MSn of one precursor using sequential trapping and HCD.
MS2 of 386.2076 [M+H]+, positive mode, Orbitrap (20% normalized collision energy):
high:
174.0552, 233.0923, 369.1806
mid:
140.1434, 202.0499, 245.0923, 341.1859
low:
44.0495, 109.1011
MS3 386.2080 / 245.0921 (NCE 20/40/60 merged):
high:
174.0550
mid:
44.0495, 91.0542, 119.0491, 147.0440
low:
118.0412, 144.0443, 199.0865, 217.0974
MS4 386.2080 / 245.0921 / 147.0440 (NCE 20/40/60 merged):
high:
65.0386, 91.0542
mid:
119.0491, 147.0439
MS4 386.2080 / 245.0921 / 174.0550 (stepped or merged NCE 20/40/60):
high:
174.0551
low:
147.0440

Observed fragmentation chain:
C21H28N3O4+, minus C8H15NO gives C13H13N2O3+, minus C4H6N2O gives C9H7O2+
C21H28N3O4+, minus C8H15NO gives C13H13N2O3+, minus C3H5NO gives C10H8NO2+
Formula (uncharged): C21H27N3O4. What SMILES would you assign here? Cc1ccc2c(c1)C(=O)N(CC(=O)N(CCC1CCCCC1)CC(N)=O)C2=O.
